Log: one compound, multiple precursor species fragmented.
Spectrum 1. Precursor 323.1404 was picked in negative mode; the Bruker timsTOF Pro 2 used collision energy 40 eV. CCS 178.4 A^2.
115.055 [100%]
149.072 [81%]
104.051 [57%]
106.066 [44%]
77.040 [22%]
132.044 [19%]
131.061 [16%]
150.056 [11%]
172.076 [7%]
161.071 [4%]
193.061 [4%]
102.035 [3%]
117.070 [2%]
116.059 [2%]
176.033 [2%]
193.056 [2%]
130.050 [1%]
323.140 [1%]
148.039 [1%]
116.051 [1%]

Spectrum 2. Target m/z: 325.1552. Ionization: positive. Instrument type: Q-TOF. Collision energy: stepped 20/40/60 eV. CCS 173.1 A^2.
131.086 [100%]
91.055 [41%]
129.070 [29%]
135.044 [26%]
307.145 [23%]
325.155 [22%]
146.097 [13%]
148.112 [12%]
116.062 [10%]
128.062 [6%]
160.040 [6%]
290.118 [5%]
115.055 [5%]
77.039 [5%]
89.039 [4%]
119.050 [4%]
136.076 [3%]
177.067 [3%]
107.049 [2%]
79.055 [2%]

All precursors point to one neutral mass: 324.1477 from 323.1404 as [M-H]-; 324.1479 from 325.1552 as [M+H]+.
formula	C19H20N2O3
fragments	from the [M-H]- precursor, 149.072 C8H9N2O-; 115.055 C9H7-; 106.066 C7H8N-; 104.051 C7H6N-; 77.040 C6H5-
smiles	N(CC1CCc2ccccc21)C(=O)NCc1cccc(C(=O)O)c1
